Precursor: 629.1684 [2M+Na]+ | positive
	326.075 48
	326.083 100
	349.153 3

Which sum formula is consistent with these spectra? C16H14FNO4. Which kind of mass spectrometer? Bruker timsTOF Pro 2. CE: 40 eV. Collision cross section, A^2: 231.8.
